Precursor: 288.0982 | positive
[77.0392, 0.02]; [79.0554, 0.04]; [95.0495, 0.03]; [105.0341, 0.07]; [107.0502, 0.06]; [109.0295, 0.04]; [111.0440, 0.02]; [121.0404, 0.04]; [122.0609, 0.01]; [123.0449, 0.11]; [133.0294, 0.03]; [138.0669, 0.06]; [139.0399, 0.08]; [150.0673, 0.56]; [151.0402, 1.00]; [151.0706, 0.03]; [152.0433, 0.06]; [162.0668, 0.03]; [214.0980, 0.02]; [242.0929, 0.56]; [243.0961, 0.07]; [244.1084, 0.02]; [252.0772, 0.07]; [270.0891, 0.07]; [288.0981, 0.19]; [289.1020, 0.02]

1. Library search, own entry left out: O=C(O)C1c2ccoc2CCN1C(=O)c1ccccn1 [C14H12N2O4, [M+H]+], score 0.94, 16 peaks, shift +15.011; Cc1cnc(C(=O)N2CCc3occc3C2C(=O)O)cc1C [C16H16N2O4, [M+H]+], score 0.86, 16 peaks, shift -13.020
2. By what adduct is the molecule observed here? [M+H]+
3. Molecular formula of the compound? C14H13N3O4
4. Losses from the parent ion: CH2O2 (formic acid (or H2O + CO)) to 242.0929
5. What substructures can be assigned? carboxylic acid, amide, furan
6. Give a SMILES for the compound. Cc1ccc(C(=O)N2CCc3occc3C2C(=O)O)nn1
7. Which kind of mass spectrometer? Bruker timsTOF Pro 2
8. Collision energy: 20 eV
9. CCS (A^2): 161.5
